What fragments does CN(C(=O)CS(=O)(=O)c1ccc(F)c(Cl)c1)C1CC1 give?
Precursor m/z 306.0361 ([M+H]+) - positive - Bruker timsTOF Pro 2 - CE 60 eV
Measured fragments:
strong (>30%): 108.984 128.990
medium (5-30%): 72.081 74.016 93.014 98.061 112.076 156.997
weak (<5%): 70.066 94.021
CCS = 163.7
